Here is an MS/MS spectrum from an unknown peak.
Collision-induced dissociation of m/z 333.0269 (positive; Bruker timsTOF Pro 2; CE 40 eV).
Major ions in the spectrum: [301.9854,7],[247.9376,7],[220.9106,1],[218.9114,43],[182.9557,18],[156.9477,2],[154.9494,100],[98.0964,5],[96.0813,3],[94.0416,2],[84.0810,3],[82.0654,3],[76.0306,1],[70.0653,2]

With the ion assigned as [M+H]+, the free molecule has mass 333.0269 - 1.0073 = 332.0196.
Allowing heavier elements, C12H17BrN2O2S fits at +0.6 ppm (RDBE 5).
Observed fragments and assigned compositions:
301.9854 C11H13BrNO2S+, loss of methylamine (CH5N)
247.9376 C7H7BrNO2S+, loss of C5H11N
218.9114 C6H4BrO2S+, loss of C6H14N2
154.9494 C6H4Br+, loss of C6H14N2O2S
98.0964 C6H12N+, loss of C6H6BrNO2S
Matched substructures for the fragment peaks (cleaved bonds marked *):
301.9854 *CC1CCCN1S(=O)(=O)c1ccccc1Br
247.9376 *CN(*)S(=O)(=O)c1ccccc1Br
218.9114 *S(=O)(=O)c1ccccc1Br
154.9494 *c1ccccc1Br
Pretty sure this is CNCC1CCCN1S(=O)(=O)c1ccccc1Br - formula checks out as C12H17BrN2O2S.
